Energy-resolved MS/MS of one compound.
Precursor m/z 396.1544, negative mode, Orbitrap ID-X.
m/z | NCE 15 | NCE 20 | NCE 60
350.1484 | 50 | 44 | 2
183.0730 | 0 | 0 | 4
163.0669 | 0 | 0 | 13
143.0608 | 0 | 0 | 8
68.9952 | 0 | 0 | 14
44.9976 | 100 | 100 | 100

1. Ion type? [M+HCOO]-
2. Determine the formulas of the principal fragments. 350.1484 C18H19F3N3O-; 163.0669 C9H8FN2-; 68.9952 CF3-
3. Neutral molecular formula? C18H20F3N3O
4. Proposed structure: C1CCc2c(c(C(F)(F)F)nn2CC(=O)NCCc2ccccc2)C1
